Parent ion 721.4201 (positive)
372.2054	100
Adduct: [2M+Na]+
Formula: C22H27N3O
Precursor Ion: C44H54N6NaO2+
Instrument: Bruker timsTOF Pro 2
Collision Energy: 20 eV
Ccs: 268.3
